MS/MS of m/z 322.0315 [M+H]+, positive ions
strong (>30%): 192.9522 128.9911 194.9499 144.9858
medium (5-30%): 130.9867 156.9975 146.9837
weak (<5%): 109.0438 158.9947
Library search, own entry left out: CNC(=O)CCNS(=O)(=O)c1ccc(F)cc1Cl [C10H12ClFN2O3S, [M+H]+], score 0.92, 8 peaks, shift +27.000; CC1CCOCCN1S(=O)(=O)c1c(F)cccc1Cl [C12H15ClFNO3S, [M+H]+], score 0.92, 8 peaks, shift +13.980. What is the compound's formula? C12H13ClFNO4S. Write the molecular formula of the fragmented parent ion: C12H14ClFNO4S+. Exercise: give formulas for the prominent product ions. 192.9522 C6H3ClFO2S+, 128.9911 C6H3ClF+, 109.0438 C7H6F+. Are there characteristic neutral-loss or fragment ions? 109.0438 = fluorobenzyl. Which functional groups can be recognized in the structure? carboxylic acid; sulfonamide; benzene ring; aryl fluoride; aryl chloride. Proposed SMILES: O=C(O)CN(CC1CC1)S(=O)(=O)c1ccc(F)cc1Cl. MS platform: Bruker timsTOF Pro 2. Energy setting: 40 eV. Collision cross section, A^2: 162.9.
